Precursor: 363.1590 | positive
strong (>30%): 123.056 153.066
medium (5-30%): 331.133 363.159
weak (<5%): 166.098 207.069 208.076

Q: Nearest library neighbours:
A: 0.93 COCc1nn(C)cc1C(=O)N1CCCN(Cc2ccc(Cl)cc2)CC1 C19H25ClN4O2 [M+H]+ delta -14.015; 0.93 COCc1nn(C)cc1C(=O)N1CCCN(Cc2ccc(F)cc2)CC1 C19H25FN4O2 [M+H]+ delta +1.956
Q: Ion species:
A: [M+H]+
Q: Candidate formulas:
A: C10H25Cl2FN8O (+1.3 ppm), C18H23ClN4O2 (+2.1 ppm), C9H24F2N8OS2 (+9.6 ppm); 87 CHNOPSFCl formulas within 10 ppm
Q: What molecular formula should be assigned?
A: C18H23ClN4O2
Q: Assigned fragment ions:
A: 331.133 C17H20ClN4O+, 166.098 C8H12N3O+, 153.066 C7H9N2O2+, 123.056 C6H7N2O+
Q: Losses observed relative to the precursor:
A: CH4O (methanol) to 331.133
Q: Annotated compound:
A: 1-(2-chlorophenyl)-4-[3-(methoxymethyl)-1-methyl-1H-pyrazole-4-carbonyl]-1,4-diazepane
Q: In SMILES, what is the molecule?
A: COCc1nn(C)cc1C(=O)N1CCCN(c2ccccc2Cl)CC1
Q: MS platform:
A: Bruker timsTOF Pro 2
Q: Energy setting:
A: stepped 20/40/60 eV
Q: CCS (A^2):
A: 180.8
